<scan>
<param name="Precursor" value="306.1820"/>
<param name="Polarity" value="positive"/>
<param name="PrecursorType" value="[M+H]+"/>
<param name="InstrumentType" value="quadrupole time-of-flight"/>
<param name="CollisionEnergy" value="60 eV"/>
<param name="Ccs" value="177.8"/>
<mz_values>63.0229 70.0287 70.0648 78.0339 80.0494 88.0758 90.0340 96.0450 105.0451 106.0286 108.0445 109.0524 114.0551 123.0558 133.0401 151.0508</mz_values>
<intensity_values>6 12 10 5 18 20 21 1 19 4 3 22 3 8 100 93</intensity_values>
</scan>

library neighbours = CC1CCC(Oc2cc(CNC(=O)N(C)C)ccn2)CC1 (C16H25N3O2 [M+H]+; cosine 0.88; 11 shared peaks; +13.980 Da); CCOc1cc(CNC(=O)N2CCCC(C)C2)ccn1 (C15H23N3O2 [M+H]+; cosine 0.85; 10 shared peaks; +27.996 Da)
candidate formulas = C13H24FN3O4 (-1.2 ppm), C16H23N3O3 (+2.6 ppm), C14H28NO4P (-2.9 ppm), C9H20FN9O2 (+7.6 ppm), C16H26ClF2N (+8.3 ppm); 15 CHNOPSFCl formulas within 10 ppm
formula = C16H23N3O3
fragments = 151.0508 C7H7N2O2+, 133.0401 C7H5N2O+, 109.0524 C6H7NO+
smiles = O=C(NCc1ccnc(OC2CCCC2)c1)N1CCOCC1
